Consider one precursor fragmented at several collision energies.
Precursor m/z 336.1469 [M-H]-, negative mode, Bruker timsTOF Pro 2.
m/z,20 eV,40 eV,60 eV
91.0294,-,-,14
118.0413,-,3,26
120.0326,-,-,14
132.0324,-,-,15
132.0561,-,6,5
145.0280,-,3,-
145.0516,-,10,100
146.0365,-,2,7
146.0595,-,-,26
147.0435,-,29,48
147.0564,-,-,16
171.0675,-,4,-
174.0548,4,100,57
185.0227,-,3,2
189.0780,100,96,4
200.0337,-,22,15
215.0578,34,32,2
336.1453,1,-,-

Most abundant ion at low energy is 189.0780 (C9H9N4O-); at high energy it is 145.0516 (C7H5N4-).
{"fragments": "215.0578 C10H7N4O2-, 200.0337 C9H4N4O2-, 189.0780 C9H9N4O-, 146.0595 C9H8NO-, 145.0516 C7H5N4-, 118.0413 C6H4N3-", "formula": "C18H19N5O2", "smiles": "Cc1ccc(C)c(NC(=O)CN(C)C(=O)c2ccc3nncn3c2)c1"}
